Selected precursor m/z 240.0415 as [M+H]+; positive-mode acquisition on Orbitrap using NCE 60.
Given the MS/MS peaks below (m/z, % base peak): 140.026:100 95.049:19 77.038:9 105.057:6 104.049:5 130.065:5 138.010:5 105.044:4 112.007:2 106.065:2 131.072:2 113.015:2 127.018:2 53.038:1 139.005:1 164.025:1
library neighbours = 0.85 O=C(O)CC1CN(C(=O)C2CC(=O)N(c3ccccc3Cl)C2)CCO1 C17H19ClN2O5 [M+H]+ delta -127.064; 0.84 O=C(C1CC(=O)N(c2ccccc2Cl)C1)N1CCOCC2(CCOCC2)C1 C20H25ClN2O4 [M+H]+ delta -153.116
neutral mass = 239.0349
formula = C11H10ClNO3
precursor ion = C11H11ClNO3+
diagnostic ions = 77.038 = phenyl
groups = carboxylic acid; lactam; benzene ring; aryl chloride
smiles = O=C(O)C1CC(=O)N(c2ccccc2Cl)C1
